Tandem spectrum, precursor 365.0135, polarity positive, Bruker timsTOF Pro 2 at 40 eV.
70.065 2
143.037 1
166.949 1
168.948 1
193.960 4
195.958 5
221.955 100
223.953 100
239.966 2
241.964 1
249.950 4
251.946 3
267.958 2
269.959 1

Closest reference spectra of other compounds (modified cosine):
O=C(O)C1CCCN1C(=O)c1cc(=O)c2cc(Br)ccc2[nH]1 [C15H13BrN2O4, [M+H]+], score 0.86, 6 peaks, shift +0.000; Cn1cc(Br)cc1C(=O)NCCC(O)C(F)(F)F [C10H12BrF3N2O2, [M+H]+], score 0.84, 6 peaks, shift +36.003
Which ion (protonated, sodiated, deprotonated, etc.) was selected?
[M+H]+
Which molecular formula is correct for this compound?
C15H13BrN2O4
MS2 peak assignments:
249.950 C10H5BrNO2+; 221.955 C9H5BrNO+; 193.960 C8H5BrN+
Annotation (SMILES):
O=C(O)CN(C(=O)c1cc(=O)c2cc(Br)ccc2[nH]1)C1CC1
Give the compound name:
2-[1-(6-bromo-4-oxo-1,4-dihydroquinolin-2-yl)-N-cyclopropylformamido]acetic acid
